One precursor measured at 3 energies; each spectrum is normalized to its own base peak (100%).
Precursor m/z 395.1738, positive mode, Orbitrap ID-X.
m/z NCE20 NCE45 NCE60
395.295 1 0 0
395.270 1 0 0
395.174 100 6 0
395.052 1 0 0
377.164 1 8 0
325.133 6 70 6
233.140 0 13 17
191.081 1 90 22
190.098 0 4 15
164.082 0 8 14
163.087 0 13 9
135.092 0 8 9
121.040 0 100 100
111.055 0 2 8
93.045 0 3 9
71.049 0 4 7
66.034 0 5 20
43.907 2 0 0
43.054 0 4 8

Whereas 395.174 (C18H27N4O4S+) is the most intense fragment under gentle conditions, 121.040 (C6H5N2O+) prevails under harsh ones.
Which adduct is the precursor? [M+H]+. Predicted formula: C18H26N4O4S. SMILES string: CC(C)C(=O)Nc1cc(C(=O)N2CCN(C3CCS(=O)(=O)C3)CC2)ccn1.
